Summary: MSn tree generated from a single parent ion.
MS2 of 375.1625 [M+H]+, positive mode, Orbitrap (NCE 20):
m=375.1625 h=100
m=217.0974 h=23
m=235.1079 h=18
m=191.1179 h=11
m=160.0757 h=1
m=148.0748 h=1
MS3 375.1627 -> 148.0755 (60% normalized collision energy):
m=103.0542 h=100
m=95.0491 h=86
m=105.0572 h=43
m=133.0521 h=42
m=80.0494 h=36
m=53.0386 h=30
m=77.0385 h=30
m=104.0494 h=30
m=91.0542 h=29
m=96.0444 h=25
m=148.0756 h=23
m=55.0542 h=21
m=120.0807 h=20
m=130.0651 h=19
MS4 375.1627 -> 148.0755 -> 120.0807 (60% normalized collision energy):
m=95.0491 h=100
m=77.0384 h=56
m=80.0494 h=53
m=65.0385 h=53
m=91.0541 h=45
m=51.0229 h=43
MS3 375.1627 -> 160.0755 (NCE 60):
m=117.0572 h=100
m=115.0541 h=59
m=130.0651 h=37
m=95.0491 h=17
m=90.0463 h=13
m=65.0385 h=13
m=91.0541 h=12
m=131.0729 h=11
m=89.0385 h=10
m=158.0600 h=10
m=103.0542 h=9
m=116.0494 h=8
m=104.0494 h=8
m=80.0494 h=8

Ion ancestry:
C19H21F2N4O2+ -(C10H11F2N3O)-> C9H10NO+ -(CO)-> C8H10N+
C19H21F2N4O2+ -(C9H11F2N3O)-> C10H10NO+
State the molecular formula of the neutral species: C19H20F2N4O2
Connectivity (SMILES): CC(NC(=O)N1CC2CC(C1)c1cccc(=O)n1C2)c1c(F)cncc1F
